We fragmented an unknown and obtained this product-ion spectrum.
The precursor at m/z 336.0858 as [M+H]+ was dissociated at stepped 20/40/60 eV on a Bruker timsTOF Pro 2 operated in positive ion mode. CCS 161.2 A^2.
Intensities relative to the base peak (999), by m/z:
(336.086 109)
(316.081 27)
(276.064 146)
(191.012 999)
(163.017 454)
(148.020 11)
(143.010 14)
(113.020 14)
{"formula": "C14H13F4NO4", "smiles": "COC(=O)C1CN(C(=O)c2ccc(F)cc2C(F)(F)F)CCO1"}
